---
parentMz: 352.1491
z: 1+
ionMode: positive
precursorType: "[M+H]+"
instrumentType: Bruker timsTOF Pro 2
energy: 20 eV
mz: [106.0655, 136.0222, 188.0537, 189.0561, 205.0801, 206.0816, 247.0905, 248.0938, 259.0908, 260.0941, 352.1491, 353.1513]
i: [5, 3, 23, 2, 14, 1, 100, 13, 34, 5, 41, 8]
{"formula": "C20H21N3OS", "smiles": "O=C(CCNc1ccccc1)N1CCCC1c1nc2ccccc2s1", "name": "1-[2-(1,3-benzothiazol-2-yl)pyrrolidin-1-yl]-3-(phenylamino)propan-1-one"}
